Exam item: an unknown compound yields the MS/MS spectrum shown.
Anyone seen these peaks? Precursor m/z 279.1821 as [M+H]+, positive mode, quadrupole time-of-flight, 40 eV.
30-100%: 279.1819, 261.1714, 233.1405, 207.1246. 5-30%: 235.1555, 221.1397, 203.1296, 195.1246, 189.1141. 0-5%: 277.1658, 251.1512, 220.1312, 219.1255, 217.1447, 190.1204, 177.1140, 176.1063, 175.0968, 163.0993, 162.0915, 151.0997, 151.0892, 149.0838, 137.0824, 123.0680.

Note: [M+H]+ assumed; M = 279.1821 - 1.0073 = 278.1748 Da.
10 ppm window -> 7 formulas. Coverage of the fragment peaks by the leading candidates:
C14H22N4O2 +2.0 ppm, 99%
C12H27N2O3P -4.0 ppm, 88%
C13H26O6 +6.8 ppm, 87%
Annotation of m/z 175.0968 as C9H11N4+ requires C14H22N4O2; C12H27N2O3P cannot supply it.
Top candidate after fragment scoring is C14H22N4O2 at +2.0 ppm with RDBE 6.
Fragment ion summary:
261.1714 C14H21N4O+, loss of water (H2O)
251.1512 C12H19N4O2+, loss of ethylene (C2H4)
235.1555 C12H19N4O+, loss of C2H4O
233.1405 C12H17N4O+, loss of C2H6O
221.1397 C11H17N4O+, loss of C3H6O
207.1246 C10H15N4O+, loss of C4H8O
203.1296 C11H15N4+, loss of C3H8O2
195.1246 C9H15N4O+, loss of C5H8O
189.1141 C10H13N4+, loss of C4H10O2
Solution: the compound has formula C14H22N4O2 and SMILES C1COCCCN1c1cc(N2CCCC2CO)ncn1.
